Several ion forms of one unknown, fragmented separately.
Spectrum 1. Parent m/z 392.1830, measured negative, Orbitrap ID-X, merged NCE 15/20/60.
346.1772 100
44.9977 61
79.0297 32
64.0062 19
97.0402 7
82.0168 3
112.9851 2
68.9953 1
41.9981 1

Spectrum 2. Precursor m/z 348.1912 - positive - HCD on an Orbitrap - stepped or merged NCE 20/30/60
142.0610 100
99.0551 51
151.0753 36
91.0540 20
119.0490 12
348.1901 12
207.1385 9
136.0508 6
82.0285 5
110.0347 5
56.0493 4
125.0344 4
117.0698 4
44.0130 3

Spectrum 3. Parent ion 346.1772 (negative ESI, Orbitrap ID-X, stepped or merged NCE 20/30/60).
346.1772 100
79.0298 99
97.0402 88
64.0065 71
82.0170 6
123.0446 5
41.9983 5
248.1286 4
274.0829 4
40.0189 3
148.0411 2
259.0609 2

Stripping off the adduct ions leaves 347.1848 from 392.1830 as [M+HCOO]-; 347.1839 from 348.1912 as [M+H]+; 347.1845 from 346.1772 as [M-H]-.
formula: C18H25N3O4
fragments: from the [M+HCOO]- precursor, 346.1772 C18H24N3O4-; 97.0402 C4H5N2O-; 82.0168 C3H2N2O-; 79.0297 C4H3N2-; 64.0062 C3N2-
smiles: CCCCOc1ccc(C(C)NC(=O)c2cc(=O)[nH]n2C)cc1OC
